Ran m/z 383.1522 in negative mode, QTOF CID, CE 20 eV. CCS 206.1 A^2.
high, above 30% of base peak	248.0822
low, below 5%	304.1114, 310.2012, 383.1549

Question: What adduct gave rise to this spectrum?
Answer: [M-H]-
Question: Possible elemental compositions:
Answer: C14H22FN8O2P (+1.9 ppm), C23H20N4O2 (+2.2 ppm), C20H21F5N2 (-7.8 ppm), C17H25ClN4O4 (+7.9 ppm); 100 CHNOPSFCl formulas within 10 ppm
Question: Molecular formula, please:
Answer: C23H20N4O2
Question: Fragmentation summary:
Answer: 248.0822 C15H10N3O-
Question: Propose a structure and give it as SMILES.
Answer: Cc1cc(C)c(CNC(=O)c2cc(-c3ccncc3)nc3ccccc23)c(=O)[nH]1
